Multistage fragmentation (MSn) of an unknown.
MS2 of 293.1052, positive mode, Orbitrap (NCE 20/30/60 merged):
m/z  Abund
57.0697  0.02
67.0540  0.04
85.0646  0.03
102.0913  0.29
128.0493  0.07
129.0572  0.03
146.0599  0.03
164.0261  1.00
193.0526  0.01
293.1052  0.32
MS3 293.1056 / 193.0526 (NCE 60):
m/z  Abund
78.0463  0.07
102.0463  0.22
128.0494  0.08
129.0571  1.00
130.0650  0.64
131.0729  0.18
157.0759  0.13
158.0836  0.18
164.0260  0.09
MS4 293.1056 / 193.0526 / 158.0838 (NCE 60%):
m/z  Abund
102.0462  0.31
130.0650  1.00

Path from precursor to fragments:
C15H18ClN2O2+, minus C5H8O2 gives C10H10ClN2+, minus Cl gives C10H10N2+
adduct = [M+H]+
formula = C15H17ClN2O2
smiles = O=C(Cc1c[nH]c2cc(Cl)ccc12)NCC1CCOC1
name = 2-(6-chloro-1H-indol-3-yl)-N-[(oxolan-3-yl)methyl]acetamide
